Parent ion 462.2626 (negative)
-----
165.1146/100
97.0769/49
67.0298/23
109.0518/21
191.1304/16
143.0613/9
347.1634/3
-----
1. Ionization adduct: [M-H]-
2. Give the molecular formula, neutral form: C25H33N7O2
3. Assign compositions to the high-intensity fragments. 191.1304 C10H15N4-; 165.1146 C8H13N4-; 67.0298 C3H3N2-
4. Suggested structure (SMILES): CCCCNc1ncc(C(=O)NCc2ccc(-n3ccnc3)cc2)c(NC2CCC(O)CC2)n1
5. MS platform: Orbitrap ID-X
6. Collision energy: NCE 60
